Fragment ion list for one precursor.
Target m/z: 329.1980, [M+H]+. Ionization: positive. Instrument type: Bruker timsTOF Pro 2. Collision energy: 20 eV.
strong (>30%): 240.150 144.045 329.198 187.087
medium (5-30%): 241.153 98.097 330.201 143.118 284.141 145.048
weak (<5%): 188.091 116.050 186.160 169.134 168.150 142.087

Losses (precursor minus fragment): C2H7N (dimethylamine or ethylamine) to 284.141
What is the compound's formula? C18H24N4O2
Top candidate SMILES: CN(C)C(=O)N1CCN(C(=O)c2cccc3cc[nH]c23)C(C)(C)C1
